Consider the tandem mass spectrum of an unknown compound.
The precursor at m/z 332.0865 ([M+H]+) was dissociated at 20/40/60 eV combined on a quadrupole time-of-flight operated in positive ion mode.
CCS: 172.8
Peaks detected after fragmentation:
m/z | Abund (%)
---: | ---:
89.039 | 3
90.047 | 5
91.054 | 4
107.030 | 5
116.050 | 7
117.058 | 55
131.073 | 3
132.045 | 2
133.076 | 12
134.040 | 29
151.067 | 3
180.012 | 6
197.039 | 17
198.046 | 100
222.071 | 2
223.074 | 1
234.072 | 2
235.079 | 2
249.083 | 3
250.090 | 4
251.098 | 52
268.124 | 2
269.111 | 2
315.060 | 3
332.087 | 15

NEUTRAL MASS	331.0791
PRECURSOR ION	C16H15FN3O2S+
FRAGMENTS	251.098 C16H12FN2+, 134.040 C8H5FN+, 117.058 C8H7N+
DIAGNOSTIC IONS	91.054 = benzyl/tropylium
FORMULA	C16H14FN3O2S
RDBE	11
GROUPS	aniline nitrogen, nitrile, sulfonamide, benzene ring, aryl fluoride
SMILES	N#Cc1cc(F)ccc1CN1CCc2ccc(S(N)(=O)=O)cc21
